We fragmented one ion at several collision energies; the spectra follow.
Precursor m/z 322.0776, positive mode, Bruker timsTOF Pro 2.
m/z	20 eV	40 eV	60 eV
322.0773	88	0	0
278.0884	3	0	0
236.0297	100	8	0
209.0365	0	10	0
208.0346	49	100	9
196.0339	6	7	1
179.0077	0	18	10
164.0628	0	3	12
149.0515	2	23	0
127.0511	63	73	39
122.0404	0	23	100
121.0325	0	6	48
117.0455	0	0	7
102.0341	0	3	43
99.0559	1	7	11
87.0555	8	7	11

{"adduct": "[M+H]+", "fragments": "236.0297 C10H7FN3OS+, 208.0346 C9H7FN3S+, 179.0077 C8H4FN2S+, 164.0628 C8H7FN3+, 127.0511 C5H7N2O2+, 99.0559 C4H7N2O+, 87.0555 C3H7N2O+", "formula": "C13H12FN5O2S", "smiles": "O=C(CSc1nnc(-c2ccccc2F)[nH]1)N1CCNC1=O", "name": "1-(2-{[5-(2-fluorophenyl)-4H-1,2,4-triazol-3-yl]sulfanyl}acetyl)imidazolidin-2-one"}
